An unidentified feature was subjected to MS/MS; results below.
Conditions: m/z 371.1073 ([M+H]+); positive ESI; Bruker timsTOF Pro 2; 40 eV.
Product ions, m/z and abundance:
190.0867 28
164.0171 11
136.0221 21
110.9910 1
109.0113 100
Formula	C19H18N2O4S
Smiles	O=C(OCc1coc(-c2cccs2)n1)c1ccc(N2CCOCC2)cc1
